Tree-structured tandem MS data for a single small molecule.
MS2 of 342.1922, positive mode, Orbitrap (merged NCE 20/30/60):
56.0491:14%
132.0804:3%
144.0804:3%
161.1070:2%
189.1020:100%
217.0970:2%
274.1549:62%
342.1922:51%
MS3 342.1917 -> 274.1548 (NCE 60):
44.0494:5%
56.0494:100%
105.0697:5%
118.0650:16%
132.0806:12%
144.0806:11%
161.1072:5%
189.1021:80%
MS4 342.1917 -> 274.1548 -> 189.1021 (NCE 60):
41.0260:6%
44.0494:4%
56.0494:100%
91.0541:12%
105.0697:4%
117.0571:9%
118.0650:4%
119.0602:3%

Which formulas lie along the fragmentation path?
C18H24N5O2+ -(C3H4N2)-> C15H20N3O2+ -(C4H7NO)-> C11H13N2O+
1. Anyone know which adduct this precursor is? [M+H]+
2. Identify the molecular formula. C18H23N5O2
3. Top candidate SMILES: Cc1ccc(N2CCN(CC(=O)NCCCn3ccnc3)C2=O)cc1
